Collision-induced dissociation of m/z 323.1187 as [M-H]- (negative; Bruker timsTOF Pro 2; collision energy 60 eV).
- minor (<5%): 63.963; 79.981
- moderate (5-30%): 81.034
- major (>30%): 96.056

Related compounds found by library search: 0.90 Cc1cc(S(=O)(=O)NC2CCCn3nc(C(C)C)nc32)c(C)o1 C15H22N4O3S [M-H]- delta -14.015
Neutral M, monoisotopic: 324.1256
Which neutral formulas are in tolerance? C14H26ClO4P (+0.8 ppm), C14H20N4O3S (+1.1 ppm), C11H21ClF4N2O2 (+9.9 ppm); 49 CHNOPSFCl formulas within 10 ppm
Which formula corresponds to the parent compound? C14H20N4O3S
Fragment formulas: 96.056 C4H6N3-; 81.034 C5H5O-; 63.963 O2S-
Which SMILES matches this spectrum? CCc1nc2n(n1)CCCC2NS(=O)(=O)c1cc(C)oc1C
Which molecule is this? N-{2-ethyl-5H,6H,7H,8H-[1,2,4]triazolo[1,5-a]pyridin-8-yl}-2,5-dimethylfuran-3-sulfonamide
